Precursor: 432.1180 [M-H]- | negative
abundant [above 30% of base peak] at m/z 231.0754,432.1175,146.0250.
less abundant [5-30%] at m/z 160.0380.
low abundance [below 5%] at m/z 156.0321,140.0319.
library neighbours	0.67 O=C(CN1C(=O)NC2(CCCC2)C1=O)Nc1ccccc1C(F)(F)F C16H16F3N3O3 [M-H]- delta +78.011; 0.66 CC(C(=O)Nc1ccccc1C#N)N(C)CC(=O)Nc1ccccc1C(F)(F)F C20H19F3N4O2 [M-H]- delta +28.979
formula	C21H18F3N3O4
smiles	O=C(CN(C)C(=O)C(C)N1C(=O)c2ccccc2C1=O)Nc1ccccc1C(F)(F)F
instrument	Bruker timsTOF Pro 2
collision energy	20/40/60 eV combined
ccs	184.4
